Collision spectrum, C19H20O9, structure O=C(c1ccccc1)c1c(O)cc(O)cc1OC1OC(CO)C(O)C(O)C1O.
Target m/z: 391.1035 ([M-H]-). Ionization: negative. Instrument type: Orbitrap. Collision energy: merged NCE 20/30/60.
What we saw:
m/z 65.0032 intensiteit 8
m/z 83.0138 intensiteit 5
m/z 107.0139 intensiteit 11
m/z 119.0503 intensiteit 4
m/z 143.0503 intensiteit 6
m/z 145.0296 intensiteit 16
m/z 151.0037 intensiteit 25
m/z 161.0609 intensiteit 5
m/z 185.0606 intensiteit 8
m/z 229.0497 intensiteit 100
m/z 271.0600 intensiteit 2
m/z 391.1010 intensiteit 8
